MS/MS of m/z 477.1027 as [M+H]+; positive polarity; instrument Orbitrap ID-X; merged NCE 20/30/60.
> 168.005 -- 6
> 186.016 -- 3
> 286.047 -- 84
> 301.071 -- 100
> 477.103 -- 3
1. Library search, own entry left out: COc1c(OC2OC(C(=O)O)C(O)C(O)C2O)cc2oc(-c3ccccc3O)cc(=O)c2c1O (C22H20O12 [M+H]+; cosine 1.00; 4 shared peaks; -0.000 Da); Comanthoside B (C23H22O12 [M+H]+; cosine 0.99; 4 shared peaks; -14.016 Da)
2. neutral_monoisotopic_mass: 476.0955
3. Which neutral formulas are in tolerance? C22H20O12 (-0.1 ppm), C12H26F2N2O11S2 (+1.7 ppm), C14H23F6N2O5PS (-3.2 ppm), C13H26Cl2F4N6S2 (-4.1 ppm); 238 CHNOPSFCl formulas within 5 ppm
4. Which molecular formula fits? C22H20O12
5. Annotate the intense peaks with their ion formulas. 301.071 C16H13O6+, 286.047 C15H10O6+
6. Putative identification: 6-O-Methylscutellarin
7. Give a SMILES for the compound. COc1c(OC2OC(C(=O)O)C(O)C(O)C2O)cc2oc(-c3ccc(O)cc3)cc(=O)c2c1O
